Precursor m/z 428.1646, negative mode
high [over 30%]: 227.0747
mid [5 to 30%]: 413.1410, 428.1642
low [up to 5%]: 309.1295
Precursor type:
[M-H]-
What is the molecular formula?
C22H27N3O4S
Proposed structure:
COc1cc(C)c(S(=O)(=O)Nc2c(C)n(C)n(-c3ccccc3)c2=O)cc1C(C)C
Instrument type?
Bruker timsTOF Pro 2
Collision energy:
20 eV
Collision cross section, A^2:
204.7
